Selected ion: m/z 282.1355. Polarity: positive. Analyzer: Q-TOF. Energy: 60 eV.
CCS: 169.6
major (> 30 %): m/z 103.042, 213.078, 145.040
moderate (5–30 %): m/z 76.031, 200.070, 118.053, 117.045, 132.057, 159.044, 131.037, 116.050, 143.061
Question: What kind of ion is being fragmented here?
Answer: [M+H]+
Question: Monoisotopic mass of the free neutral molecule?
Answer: 281.1277
Question: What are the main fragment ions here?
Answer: 213.078 C11H9N4O+, 200.070 C10H8N4O+
Question: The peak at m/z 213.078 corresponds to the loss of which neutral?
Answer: C4H7N
Question: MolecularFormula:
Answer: C15H15N5O
Question: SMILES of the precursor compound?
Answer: CCCCc1nc2c3ccccc3n(CC#N)c(=O)n2n1
